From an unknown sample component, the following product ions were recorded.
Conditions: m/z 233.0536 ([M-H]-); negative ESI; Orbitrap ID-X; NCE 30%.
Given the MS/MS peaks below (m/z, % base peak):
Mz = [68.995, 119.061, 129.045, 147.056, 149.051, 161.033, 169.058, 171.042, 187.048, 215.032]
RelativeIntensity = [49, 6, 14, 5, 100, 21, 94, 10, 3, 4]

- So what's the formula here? C9H9F3N2O2
- Inferred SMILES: O=C(O)Cn1nc(C(F)(F)F)c2c1CCC2
